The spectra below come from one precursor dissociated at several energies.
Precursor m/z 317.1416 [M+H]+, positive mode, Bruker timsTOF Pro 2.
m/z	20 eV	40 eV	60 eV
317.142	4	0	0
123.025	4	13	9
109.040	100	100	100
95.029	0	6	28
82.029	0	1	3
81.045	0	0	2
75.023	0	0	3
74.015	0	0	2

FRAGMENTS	123.025 C7H4FO+; 109.040 C5H5N2O+; 95.029 C6H4F+
FORMULA	C16H17FN4O2
SMILES	Cn1cc(C(=O)N2CCN(C(=O)c3cccc(F)c3)CC2)cn1
